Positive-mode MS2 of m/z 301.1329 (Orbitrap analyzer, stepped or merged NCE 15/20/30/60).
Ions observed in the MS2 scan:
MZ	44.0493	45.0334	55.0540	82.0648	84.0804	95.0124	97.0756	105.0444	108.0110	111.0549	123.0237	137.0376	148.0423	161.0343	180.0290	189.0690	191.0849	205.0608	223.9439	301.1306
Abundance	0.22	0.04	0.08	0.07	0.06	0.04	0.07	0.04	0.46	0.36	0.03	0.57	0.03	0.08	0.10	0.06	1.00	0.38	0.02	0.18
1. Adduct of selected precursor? [M+H]+
2. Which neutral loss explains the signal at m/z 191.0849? C5H6N2O
3. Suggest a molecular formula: C12H20N4O3S
4. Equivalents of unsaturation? 5
5. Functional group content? sulfonamide; piperidine; pyrimidine
6. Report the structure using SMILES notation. Cc1cnc(OC2CCN(S(=O)(=O)N(C)C)CC2)nc1
